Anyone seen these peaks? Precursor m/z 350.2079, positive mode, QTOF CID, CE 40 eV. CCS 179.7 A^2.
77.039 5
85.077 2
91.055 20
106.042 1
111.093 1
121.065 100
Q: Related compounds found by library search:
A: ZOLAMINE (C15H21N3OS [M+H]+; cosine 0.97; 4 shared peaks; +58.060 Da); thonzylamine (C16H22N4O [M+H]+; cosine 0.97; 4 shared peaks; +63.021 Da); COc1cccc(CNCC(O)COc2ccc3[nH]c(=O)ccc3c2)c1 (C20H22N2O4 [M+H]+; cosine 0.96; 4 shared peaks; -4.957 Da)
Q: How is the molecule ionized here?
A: [M+H]+
Q: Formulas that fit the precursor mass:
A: C18H27N3O4 (+1.3 ppm), C16H29F2N3OS (+2.0 ppm), C18H30ClF2NO (+6.4 ppm), C14H23N9O2 (+9.0 ppm); 28 CHNOPSFCl formulas within 10 ppm
Q: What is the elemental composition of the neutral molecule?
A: C18H27N3O4
Q: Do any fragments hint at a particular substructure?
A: 91.055 = benzyl/tropylium, 77.039 = phenyl
Q: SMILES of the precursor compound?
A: CCNC(=O)N1CCN(C(=O)C(C)OCc2cccc(OC)c2)CC1
